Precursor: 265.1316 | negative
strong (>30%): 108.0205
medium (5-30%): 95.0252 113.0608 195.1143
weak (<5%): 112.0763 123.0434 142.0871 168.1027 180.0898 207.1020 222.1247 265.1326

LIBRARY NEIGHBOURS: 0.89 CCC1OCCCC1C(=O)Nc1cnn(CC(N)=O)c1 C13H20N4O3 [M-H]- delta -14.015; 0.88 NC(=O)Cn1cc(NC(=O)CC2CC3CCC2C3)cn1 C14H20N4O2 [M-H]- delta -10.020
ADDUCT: [M-H]-
NEUTRAL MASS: 266.1379
FORMULA: C12H18N4O3
FRAGMENTS: 113.0608 C6H9O2-; 108.0205 C4H2N3O-; 95.0252 C4H3N2O-
SMILES: CC1(C(=O)Nc2cnn(CC(N)=O)c2)CCCOC1
INSTRUMENT: Bruker timsTOF Pro 2
COLLISION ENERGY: 40 eV
CCS: 166.8
